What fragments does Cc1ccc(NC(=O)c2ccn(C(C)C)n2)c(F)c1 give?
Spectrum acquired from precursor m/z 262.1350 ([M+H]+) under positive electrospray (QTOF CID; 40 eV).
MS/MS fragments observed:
# Product m/z, abundance
95.025, 1.00
137.072, 0.14
202.078, 0.03
